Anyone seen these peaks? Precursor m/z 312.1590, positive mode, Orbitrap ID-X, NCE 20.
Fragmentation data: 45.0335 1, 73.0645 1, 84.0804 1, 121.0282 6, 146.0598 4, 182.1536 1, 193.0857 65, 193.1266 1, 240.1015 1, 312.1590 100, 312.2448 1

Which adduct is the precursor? [M+H]+. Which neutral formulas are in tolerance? C17H23F2NS (-0.7 ppm), C11H25N3O5S (+0.7 ppm), C19H21NO3 (-1.3 ppm), C10H23FN5O3P (-1.7 ppm), C13H27Cl2N3O (-4.5 ppm); 15 CHNOPSFCl formulas within 5 ppm. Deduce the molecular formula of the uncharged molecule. C19H21NO3. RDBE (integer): 10. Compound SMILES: CCOCCOc1ccc(C(=O)N2CCc3ccccc32)cc1.
